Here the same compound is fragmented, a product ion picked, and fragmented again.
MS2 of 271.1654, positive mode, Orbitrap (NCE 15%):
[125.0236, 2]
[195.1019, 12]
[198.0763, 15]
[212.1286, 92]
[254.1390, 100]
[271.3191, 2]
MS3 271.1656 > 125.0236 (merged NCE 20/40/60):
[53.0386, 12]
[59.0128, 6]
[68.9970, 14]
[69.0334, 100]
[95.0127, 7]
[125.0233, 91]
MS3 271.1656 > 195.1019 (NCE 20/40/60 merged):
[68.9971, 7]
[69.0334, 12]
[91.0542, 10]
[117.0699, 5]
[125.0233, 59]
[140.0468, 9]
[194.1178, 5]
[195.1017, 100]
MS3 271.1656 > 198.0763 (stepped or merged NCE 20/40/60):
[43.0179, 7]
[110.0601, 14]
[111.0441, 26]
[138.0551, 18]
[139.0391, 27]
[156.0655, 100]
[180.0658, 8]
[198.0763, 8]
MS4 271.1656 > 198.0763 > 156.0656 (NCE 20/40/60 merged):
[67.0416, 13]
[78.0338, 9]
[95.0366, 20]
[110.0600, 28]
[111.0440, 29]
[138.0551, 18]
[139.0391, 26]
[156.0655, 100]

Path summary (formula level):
C13H23N2O4+ -(C7H18N2O)-> C6H5O3+
C13H23N2O4+ -(C2H8N2O)-> C11H15O3+
C13H23N2O4+ -(C4H11N)-> C9H12NO4+ -(C2H2O)-> C7H10NO3+
Question: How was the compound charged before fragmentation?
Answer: [M+NH4]+
Question: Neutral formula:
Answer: C13H19NO4
Question: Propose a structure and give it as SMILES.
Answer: CCC(C)C(NC(C)=O)c1cc(OC)cc(=O)o1
Question: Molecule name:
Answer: Campyrone A
